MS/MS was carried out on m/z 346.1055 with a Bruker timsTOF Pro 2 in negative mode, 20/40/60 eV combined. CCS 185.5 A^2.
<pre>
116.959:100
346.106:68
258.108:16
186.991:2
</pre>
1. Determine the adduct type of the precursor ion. [M-H]-
2. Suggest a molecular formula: C17H21N3OS2
3. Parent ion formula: C17H20N3OS2-
4. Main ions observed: 116.959 C2HN2S2-
5. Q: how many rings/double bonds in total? 9
6. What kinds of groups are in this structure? amide; thioether; benzene ring
7. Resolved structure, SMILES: CC(Sc1nncs1)C(=O)NC(C)c1ccc2c(c1)CCCC2
